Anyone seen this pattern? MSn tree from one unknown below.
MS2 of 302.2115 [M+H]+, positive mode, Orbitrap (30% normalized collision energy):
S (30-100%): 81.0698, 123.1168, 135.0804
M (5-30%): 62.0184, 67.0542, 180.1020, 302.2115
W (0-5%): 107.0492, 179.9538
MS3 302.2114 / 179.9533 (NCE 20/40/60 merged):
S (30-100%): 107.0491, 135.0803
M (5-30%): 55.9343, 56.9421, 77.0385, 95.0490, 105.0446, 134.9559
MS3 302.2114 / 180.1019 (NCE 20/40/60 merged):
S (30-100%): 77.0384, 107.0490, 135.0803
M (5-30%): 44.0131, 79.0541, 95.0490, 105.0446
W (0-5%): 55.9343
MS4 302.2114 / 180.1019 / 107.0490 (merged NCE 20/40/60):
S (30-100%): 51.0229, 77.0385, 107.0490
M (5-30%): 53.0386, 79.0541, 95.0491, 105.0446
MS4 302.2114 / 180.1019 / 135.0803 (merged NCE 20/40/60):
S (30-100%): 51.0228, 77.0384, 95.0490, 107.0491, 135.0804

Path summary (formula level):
C19H28NO2+, minus C9H14 gives C10H14NO2+, minus C3H7NO gives C7H7O+
C19H28NO2+, minus C9H14 gives C10H14NO2+, minus CH3NO gives C9H11O+
Formula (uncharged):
C19H27NO2
Give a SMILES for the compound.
c1ccc(OC(CC)C(=O)NC(C)C2CC3CCC2C3)cc1
